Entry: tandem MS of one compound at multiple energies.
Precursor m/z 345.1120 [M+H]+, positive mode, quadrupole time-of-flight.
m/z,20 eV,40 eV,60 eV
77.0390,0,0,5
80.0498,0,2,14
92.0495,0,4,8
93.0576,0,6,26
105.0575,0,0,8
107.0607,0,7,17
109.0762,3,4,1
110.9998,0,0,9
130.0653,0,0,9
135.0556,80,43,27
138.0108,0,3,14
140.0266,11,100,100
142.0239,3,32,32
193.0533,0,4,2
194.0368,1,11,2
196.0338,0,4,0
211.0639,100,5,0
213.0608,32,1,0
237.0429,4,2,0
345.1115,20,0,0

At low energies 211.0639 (C10H12ClN2O+) dominates the spectrum; 140.0266 (C7H7ClN+) does so at high energies.
{"fragments": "211.0639 C10H12ClN2O+, 194.0368 C10H9ClNO+, 140.0266 C7H7ClN+, 138.0108 C7H5ClN+, 135.0556 C7H7N2O+, 107.0607 C6H7N2+, 93.0576 C6H7N+, 80.0498 C5H6N+", "formula": "C17H17ClN4O2", "smiles": "O=C(NCc1ccncc1)NC1CCN(c2ccc(Cl)cc2)C1=O"}
